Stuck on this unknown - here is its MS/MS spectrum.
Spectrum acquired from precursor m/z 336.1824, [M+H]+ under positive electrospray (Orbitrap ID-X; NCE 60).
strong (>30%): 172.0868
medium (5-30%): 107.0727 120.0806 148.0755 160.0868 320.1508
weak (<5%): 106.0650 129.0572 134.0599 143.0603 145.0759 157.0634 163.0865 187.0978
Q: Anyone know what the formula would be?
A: C19H21N5O
Q: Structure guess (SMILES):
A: CN(C)c1cccc(C(=O)NCc2cc(-c3cccnc3)nn2C)c1
